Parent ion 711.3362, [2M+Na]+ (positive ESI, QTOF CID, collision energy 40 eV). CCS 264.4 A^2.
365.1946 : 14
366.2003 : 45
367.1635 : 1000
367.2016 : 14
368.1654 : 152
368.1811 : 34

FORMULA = C19H24N2O4
FRAGMENTS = 367.1635 C19H24N2NaO4+
